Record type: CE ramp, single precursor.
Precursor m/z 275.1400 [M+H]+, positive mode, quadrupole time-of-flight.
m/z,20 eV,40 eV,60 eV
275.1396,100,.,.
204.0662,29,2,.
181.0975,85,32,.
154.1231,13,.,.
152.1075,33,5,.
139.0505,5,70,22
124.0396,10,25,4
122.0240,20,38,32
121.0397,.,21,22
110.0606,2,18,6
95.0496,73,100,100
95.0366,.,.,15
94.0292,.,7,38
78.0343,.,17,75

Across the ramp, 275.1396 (C15H19N2O3+) is the base peak at the low end and 95.0496 (C6H7O+) at the high end.
1. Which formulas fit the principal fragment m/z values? 181.0975 C9H13N2O2+, 154.1231 C9H16NO+, 152.1075 C9H14NO+, 139.0505 C6H7N2O2+, 124.0396 C6H6NO2+, 122.0240 C6H4NO2+, 121.0397 C6H5N2O+, 110.0606 C6H8NO+
2. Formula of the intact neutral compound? C15H18N2O3
3. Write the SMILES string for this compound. Cc1ccc(CN(C(=O)c2ccc(O)nc2)C(C)C)o1
